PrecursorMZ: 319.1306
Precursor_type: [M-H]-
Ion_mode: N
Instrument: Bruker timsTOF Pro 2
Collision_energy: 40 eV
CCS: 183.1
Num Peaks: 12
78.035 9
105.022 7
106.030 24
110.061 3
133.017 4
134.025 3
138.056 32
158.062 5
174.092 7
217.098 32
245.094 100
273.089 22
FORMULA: C16H20N2O5
SMILES: CCOC(=O)c1cc(NC(=O)C2CCCCC(=O)N2)ccc1O
